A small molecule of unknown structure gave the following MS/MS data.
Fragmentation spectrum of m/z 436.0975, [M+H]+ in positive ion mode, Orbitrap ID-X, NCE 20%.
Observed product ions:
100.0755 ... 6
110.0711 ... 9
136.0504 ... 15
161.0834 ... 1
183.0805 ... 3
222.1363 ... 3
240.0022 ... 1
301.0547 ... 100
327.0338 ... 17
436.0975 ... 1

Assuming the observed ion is [M+H]+, M is 436.0975 - 1.0073 = 435.0902 Da.
Allowing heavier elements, C18H22BrN5O3 fits at -0.9 ppm (RDBE 10).
Observed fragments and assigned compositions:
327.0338 C13H16BrN2O3+, loss of C5H7N3
301.0547 C12H18BrN2O2+, loss of C6H5N3O
136.0504 C6H6N3O+, loss of C12H17BrN2O2
110.0711 C5H8N3+, loss of C13H15BrN2O3
100.0755 C5H10NO+, loss of C13H13BrN4O2
Q: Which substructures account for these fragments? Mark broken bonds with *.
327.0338 *C(=O)Nc1cc(Br)c(C)cc1OCC1CNCCO1
301.0547 *Nc1cc(Br)c(C)cc1OCC1CNCCO1
136.0504 *C(=O)Nc1cnc(C)cn1
110.0711 *Nc1cnc(C)cn1
Everything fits Rabusertib, C18H22BrN5O3, SMILES Cc1cnc(NC(=O)Nc2cc(Br)c(C)cc2OCC2CNCCO2)cn1.
Identify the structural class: Benzenoids > Benzene and substituted derivatives > N-phenylureas
